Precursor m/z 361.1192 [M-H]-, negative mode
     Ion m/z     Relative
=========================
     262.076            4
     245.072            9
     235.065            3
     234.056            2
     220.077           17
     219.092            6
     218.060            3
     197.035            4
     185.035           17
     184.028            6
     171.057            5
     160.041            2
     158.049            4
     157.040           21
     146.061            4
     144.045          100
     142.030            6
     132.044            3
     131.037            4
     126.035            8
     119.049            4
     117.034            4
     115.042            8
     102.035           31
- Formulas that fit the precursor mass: C21H18N2O4 (-0.5 ppm), C10H23FN4O7S (-1.9 ppm), C8H24Cl2N10S (-5.1 ppm); 106 CHNOPSFCl formulas within 10 ppm
- Formula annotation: C21H18N2O4
- Anyone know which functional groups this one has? carboxylic acid; amide; benzene ring; pyrrolidine
- Which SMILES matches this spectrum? O=C(O)C1CCN(C(=O)c2ccccc2-c2ncc(-c3ccccc3)o2)C1
- Instrument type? Bruker timsTOF Pro 2
- Energy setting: 60 eV
- Collision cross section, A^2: 196.8
